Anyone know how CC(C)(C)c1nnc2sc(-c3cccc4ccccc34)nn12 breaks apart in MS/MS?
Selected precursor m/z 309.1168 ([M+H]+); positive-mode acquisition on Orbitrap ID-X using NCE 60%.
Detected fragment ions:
{57.0696, 165} <C4H9+>;{115.0539, 622};{140.0493, 842};{145.0646, 72};{167.0603, 999};{168.0682, 114};{171.0264, 193};{185.0294, 128};{194.0714, 180};{211.0324, 69};{293.0867, 117} <C16H13N4S+>
